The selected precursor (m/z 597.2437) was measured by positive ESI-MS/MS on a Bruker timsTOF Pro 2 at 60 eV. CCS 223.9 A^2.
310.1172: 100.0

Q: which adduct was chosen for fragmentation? [2M+Na]+
Give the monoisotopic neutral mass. 287.1270
Elemental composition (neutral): C15H17N3O3
Fragmentation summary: 310.1172 C15H17N3NaO3+
